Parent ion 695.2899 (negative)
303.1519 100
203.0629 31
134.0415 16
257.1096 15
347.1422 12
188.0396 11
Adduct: [2M-H]-
Formula: C18H21FN2O4
Fragments: 257.1096 C15H14FN2O-; 203.0629 C11H8FN2O-; 134.0415 C8H5FN-
Smiles: CCOC1CC(NC(=O)c2cc3cc(F)ccc3[nH]2)(C(=O)O)C1(C)C
Instrument: Bruker timsTOF Pro 2
Collision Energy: 60 eV
Ccs: 267.8
